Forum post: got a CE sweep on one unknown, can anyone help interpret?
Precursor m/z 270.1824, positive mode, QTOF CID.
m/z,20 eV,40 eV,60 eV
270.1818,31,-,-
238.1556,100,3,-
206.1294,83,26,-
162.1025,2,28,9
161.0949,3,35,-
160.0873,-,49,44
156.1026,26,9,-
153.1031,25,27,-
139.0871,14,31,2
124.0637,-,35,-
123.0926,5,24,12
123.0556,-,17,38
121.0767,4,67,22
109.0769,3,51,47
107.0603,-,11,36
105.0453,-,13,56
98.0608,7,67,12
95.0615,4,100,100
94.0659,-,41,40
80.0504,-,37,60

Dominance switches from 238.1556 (C12H20N3O2+) to 95.0615 (C5H7N2+) across the collision energy range.
{"adduct": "[M+H]+", "fragments": "238.1556 C12H20N3O2+; 206.1294 C11H16N3O+; 162.1025 C9H12N3+; 160.0873 C9H10N3+; 156.1026 C8H14NO2+; 153.1031 C8H13N2O+; 139.0871 C7H11N2O+; 124.0637 C6H8N2O+", "formula": "C13H23N3O3", "smiles": "C1N(CC(OC)OC)CCOC1(C)c1cnn(C)c1"}
